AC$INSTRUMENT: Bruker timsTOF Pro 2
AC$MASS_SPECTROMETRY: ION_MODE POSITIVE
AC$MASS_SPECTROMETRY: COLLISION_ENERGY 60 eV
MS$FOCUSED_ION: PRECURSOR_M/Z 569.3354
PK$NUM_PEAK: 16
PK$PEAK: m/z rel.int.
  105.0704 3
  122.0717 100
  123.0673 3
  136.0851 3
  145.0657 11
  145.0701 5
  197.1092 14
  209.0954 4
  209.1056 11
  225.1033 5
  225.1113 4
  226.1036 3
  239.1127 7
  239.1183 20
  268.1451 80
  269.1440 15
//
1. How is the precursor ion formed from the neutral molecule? [2M+H]+
2. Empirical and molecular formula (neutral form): C16H20N4O
3. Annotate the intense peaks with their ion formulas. 268.1451 C16H18N3O+; 239.1183 C15H15N2O+; 122.0717 C6H8N3+
4. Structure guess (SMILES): NCc1cccc(CCC(=O)N2CCc3[nH]ncc3C2)c1
5. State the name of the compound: 3-[3-(aminomethyl)phenyl]-1-{1H,4H,5H,6H,7H-pyrazolo[4,3-c]pyridin-5-yl}propan-1-one
